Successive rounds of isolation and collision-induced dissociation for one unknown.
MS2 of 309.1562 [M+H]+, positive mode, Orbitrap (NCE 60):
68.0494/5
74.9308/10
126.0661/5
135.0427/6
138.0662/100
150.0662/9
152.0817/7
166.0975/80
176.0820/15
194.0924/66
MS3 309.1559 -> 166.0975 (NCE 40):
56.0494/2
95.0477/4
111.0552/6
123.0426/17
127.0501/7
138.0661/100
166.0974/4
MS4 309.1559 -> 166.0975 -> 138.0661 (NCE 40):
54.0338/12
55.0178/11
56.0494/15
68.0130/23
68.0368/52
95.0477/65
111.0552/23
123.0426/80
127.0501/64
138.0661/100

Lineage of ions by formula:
C14H21N4O4+ -(C6H9NO3)-> C8H12N3O+ -(C2H4)-> C6H8N3O+
Question: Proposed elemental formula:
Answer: C14H20N4O4
Question: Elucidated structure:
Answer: COc1cnc(N2CCOC(C(=O)N3CCOCC3)C2)nc1
